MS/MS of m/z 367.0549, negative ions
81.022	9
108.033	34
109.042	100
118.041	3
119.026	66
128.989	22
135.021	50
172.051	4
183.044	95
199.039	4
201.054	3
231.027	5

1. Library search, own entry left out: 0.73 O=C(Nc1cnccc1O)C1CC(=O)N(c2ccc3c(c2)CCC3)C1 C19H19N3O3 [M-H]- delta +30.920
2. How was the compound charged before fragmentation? [M-H]-
3. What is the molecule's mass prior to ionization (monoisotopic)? 368.0613
4. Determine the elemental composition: C14H16N4O4S2
5. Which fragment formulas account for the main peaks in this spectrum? 231.027 C8H11N2O2S2-, 172.051 C9H6N3O-, 135.021 C6H3N2O2-, 119.026 C6H3N2O-, 109.042 C5H5N2O-, 108.033 C5H4N2O-
6. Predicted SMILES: O=C(Nc1cnccc1O)c1cc(S(=O)(=O)N2CCSCC2)c[nH]1
7. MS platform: Bruker timsTOF Pro 2
8. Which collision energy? 60 eV
9. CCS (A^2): 184.4
